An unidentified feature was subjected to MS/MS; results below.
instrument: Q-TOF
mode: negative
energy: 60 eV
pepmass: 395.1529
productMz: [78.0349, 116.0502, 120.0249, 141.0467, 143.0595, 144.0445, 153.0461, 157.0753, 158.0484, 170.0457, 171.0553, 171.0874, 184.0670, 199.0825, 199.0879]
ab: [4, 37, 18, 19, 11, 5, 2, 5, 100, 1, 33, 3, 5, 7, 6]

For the [M+HCOO]- case the neutral comes to 395.1529 - 44.9982 = 350.1547 Da.
Formula: C20H19FN4O, +1.2 ppm, RDBE 13 (one of 62 candidates at 10 ppm).
Can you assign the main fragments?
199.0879 C12H11N2O-, loss of C9H9FN2O2
171.0553 C10H7N2O-, loss of C11H13FN2O2
158.0484 C9H6N2O-, loss of C12H14FN2O2
144.0445 C9H6NO-, loss of C12H14FN3O2
120.0249 C7H3FN-, loss of C14H17N3O3
116.0502 C8H6N-, loss of C13H14FN3O3
78.0349 C5H4N-, loss of C16H16FN3O3
Suggested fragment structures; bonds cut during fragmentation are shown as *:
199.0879 *C1CC(=O)N(C2CC2)C1c1cccnc1
171.0553 *C(=O)N(C1CC1)C(*)c1cccnc1
158.0484 *C1CC(=O)N(*)C1c1cccnc1
120.0249 *c1ccc(C#N)c(F)c1
Identified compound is 4-({[(2S,3R)-1-cyclopropyl-5-oxo-2-(pyridin-3-yl)pyrrolidin-3-yl]amino}methyl)-2-fluorobenzonitrile; C20H19FN4O; N(Cc1ccc(C#N)c(F)c1)C1CC(=O)N(C2CC2)C1c1cccnc1
